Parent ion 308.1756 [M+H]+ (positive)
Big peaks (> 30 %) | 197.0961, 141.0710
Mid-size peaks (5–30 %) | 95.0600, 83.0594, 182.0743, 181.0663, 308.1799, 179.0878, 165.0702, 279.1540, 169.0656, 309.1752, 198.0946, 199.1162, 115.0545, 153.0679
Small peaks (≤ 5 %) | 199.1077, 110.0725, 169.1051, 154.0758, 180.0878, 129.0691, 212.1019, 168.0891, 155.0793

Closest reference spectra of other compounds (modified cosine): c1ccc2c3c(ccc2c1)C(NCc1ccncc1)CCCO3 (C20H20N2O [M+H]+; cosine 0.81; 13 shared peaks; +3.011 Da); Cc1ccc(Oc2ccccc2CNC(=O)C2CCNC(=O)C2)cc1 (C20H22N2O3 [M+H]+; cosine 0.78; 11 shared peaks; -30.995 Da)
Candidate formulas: C11H22F5N3O (+0.1 ppm), C19H21N3O (-0.5 ppm), C11H23ClFN7 (-1.4 ppm), C12H18FN9 (+4.6 ppm); 16 CHNOPSFCl formulas within 10 ppm
Identify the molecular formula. C19H21N3O
Which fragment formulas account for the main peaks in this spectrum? 197.0961 C14H13O+; 181.0663 C13H9O+; 179.0878 C14H11+; 169.0656 C12H9O+; 165.0702 C13H9+; 141.0710 C11H9+; 95.0600 C5H7N2+; 83.0594 C4H7N2+
Equivalents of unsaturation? 11
Structure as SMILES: Cn1cc(CNC2CCCOc3c2ccc2ccccc32)cn1
Instrument: Bruker timsTOF Pro 2
Which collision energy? 20/40/60 eV combined
Collision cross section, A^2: 164.5
